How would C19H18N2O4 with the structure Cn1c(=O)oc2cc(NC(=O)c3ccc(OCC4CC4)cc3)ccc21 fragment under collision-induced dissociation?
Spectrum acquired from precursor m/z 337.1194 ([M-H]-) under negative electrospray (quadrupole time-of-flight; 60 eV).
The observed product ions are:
above 30% of base peak: m/z 238.039 [C13H6N2O3-], 266.034 [C14H6N2O4-]
5-30%: m/z 92.027 [C6H4O-], 175.015 [C8H3N2O3-], 210.044, 211.027, 253.062 [C14H9N2O3-], 281.058 [C15H9N2O4-]
CCS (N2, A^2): 192.1
